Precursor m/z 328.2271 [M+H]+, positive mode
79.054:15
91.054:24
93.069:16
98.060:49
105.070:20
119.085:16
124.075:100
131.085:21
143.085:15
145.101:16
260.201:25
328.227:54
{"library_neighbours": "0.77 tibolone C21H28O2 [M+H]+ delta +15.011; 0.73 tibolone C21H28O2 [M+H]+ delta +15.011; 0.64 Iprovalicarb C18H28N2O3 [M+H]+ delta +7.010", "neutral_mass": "327.2198", "formula": "C21H29NO2", "fragments": "260.201 C17H26NO+, 131.085 C10H11+, 124.075 C7H10NO+, 98.060 C5H8NO+, 91.054 C7H7+", "groups": "alcohol; alkyne; steroid-type tetracycle", "name": "Norelgestromin", "smiles": "C#CC1(O)CCC2C3CCC4=CC(=NO)CCC4C3CCC21CC", "instrument": "Orbitrap ID-X", "collision_energy": "NCE 45%"}
